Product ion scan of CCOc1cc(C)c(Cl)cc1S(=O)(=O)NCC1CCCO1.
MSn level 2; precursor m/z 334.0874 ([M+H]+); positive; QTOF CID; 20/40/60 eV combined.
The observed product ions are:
[84.0809, 51 [C5H10N+] / 85.0648, 25 [C5H9O+] / 112.0077, 25 / 160.9830, 57 [C6H6ClOS+] / 164.0383, 51 [C5H10NO3S+] / 188.9779, 100 [C7H6ClO2S+] / 233.0042, 24 [C9H10ClO3S+]]
CCS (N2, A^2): 173.3
